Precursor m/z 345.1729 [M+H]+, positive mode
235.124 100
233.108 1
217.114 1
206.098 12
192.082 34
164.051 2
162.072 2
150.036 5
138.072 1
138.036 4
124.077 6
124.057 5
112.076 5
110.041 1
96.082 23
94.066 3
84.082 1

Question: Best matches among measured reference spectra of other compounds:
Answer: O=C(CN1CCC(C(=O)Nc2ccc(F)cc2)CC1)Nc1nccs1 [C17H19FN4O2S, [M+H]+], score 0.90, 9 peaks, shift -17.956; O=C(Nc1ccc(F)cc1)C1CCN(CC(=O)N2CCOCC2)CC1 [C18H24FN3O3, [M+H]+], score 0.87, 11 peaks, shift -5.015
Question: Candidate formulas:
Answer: C17H28O5S (-0.4 ppm), C18H21FN4O2 (+2.2 ppm), C16H26FN2O3P (-2.6 ppm), C13H28O10 (-7.6 ppm); 54 CHNOPSFCl formulas within 10 ppm
Question: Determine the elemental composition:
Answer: C18H21FN4O2
Question: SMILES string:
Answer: O=C(Nc1cccc(F)c1)C1CCN(Cc2noc(C3CC3)n2)CC1
Question: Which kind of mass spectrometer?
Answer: Bruker timsTOF Pro 2
Question: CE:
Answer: 40 eV
Question: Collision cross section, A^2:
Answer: 186.7
